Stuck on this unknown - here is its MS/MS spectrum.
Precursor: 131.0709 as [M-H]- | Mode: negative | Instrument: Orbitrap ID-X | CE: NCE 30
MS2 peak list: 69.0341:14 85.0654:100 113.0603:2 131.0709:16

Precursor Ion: C6H11O3-
Neutral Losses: CH2O2 (formic acid (or H2O + CO)) to 85.0654
Formula: C6H12O3
Smiles: CC(C)CC(O)C(=O)O
Name: (R)-2-Hydroxy-4-methylpentanoic acid
